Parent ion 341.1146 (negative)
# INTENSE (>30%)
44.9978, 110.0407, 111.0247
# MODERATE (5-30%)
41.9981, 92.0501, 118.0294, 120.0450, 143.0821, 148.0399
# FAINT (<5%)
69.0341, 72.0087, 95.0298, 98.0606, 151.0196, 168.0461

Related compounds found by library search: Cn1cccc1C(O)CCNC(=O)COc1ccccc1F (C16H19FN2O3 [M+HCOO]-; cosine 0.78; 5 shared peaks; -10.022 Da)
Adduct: [M+HCOO]-
Write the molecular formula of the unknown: C14H17FN2O4
What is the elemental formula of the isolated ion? C15H18FN2O6-
Name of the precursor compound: 1-[2-(2-fluorophenoxy)acetyl]-4-hydroxypiperidine-4-carboxamide
What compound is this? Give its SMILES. NC(=O)C1(O)CCN(C(=O)COc2ccccc2F)CC1
MS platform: Orbitrap ID-X
Which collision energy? 60% (normalized)
